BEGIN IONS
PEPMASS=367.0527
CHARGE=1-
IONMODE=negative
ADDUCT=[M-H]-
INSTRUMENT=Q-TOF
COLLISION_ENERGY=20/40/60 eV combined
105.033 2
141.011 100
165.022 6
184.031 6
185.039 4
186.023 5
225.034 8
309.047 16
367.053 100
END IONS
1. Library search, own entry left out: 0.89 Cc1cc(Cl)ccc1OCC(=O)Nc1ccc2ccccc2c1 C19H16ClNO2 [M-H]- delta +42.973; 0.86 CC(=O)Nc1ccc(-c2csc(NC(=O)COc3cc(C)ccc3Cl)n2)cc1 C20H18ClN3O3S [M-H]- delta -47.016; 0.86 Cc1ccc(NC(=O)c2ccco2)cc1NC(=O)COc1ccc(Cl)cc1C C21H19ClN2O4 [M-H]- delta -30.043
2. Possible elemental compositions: C16H17ClN2O4S (+0.6 ppm), C16H11F3N2O5 (-5.5 ppm), C11H17N2O10P (-5.7 ppm), C14H16ClF3N2O2S (+7.2 ppm); 174 CHNOPSFCl formulas within 10 ppm
3. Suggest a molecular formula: C16H17ClN2O4S
4. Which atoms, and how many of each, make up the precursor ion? C16H16ClN2O4S-
5. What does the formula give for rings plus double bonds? 9
6. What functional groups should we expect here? ester; amide; benzene ring; thiazole; aryl chloride
7. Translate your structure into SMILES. CCOC(=O)c1sc(NC(=O)COc2ccc(Cl)cc2C)nc1C
